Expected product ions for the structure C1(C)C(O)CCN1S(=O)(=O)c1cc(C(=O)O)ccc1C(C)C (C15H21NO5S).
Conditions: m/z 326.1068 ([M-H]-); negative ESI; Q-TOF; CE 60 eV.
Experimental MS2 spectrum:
100.0768:999[C5H10NO-] 98.0614:913[C5H8NO-] 183.0485:837[C9H11O2S-] 198.0590:698[C9H12NO2S-] 64.9711:459[HO2S-] 78.9736:396[HNO2S-] 96.0457:336 63.9637:331[O2S-] 84.0458:197[C4H6NO-] 79.9813:172[H2NO2S-] 119.0872:69[C9H11-] 135.0809:69[C9H11O-] 82.0296:23[C4H4NO-] 199.0701:22 147.0290:21 77.9649:21[NO2S-]
